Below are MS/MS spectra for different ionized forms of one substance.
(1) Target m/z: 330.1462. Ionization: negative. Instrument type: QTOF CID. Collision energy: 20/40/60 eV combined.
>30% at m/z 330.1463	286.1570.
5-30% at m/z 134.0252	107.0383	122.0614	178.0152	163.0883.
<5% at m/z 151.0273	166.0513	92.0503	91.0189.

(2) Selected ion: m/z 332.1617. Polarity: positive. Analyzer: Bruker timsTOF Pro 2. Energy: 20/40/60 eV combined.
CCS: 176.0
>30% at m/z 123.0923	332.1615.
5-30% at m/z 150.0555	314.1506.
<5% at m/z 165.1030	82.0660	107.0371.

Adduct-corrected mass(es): 331.1535 from 330.1462 as [M-H]-; 331.1544 from 332.1617 as [M+H]+.
1. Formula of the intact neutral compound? C17H21N3O4
2. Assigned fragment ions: from the [M+H]+ precursor, 314.1506 C17H20N3O3+, 150.0555 C8H8NO2+, 123.0923 C7H11N2+
3. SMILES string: COc1cc(NC(=O)CCc2c(C)nn(C)c2C)ccc1C(=O)O
